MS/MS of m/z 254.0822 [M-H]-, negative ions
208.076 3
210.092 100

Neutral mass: 255.0895. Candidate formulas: C15H13NO3 (-0.3 ppm), C6H15FN5O3P (-0.7 ppm), C8H13N7OS (-3.0 ppm), C12H14FNO4 (-4.7 ppm); 14 CHNOPSFCl formulas within 5 ppm. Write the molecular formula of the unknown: C15H13NO3. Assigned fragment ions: 210.092 C14H12NO-, 208.076 C14H10NO-. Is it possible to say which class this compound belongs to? Carbonyl compounds. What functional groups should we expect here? carboxylic acid, ketone, benzene ring. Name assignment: Ketorolac. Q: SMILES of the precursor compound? O=C(c1ccccc1)c1ccc2n1CCC2C(=O)O. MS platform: Orbitrap ID-X. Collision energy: merged NCE 15/20/60.
